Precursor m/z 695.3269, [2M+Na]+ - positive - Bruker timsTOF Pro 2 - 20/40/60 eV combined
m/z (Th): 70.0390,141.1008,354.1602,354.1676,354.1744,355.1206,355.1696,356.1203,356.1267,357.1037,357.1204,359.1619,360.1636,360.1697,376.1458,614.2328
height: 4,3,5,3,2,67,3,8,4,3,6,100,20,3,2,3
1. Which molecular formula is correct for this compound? C18H20N6O
2. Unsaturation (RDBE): 12
3. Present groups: amide, benzene ring, pyrazole
4. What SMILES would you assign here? C1CC1c1n[nH]c(-c2cccc(NC(=O)c3c(C)nn(C)c3C)c2)n1
